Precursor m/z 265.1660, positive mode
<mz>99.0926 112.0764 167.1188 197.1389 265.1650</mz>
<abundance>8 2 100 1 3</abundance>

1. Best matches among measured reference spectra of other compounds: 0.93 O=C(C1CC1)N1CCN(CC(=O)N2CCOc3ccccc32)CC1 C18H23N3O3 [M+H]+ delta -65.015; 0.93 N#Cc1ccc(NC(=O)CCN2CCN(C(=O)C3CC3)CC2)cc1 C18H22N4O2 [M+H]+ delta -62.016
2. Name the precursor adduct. [M+H]+
3. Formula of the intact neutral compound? C13H20N4O2
4. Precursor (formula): C13H21N4O2+
5. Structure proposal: CCc1nnc(CN2CCN(C(=O)C3CC3)CC2)o1
6. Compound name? 1-cyclopropanecarbonyl-4-[(5-ethyl-1,3,4-oxadiazol-2-yl)methyl]piperazine
7. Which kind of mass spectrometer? Bruker timsTOF Pro 2
8. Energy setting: 20 eV
9. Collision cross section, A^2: 164.8
